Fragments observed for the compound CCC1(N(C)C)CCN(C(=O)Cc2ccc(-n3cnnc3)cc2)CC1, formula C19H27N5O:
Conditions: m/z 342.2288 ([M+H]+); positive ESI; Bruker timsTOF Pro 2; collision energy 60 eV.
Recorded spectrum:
Abundant (above 30% of base peak) | 131.061 / 159.080 [C11H11O+] / 186.067 [C10H8N3O+] / 158.072 [C9H8N3+]
Less abundant (5-30%) | 89.039 [C7H5+] / 90.046 [C7H6+] / 215.094 [C11H11N4O+] / 104.050 [C7H6N+] / 77.039 [C6H5+] / 112.113 [C7H14N+]
Low abundance (below 5%) | 130.066 [C9H8N+] / 283.156 [C16H19N4O+] / 95.086 [C7H11+] / 297.172 [C17H21N4O+] / 203.093 [C10H11N4O+] / 144.045 [C9H6NO+] / 103.055 [C8H7+]
Collision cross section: 186.9
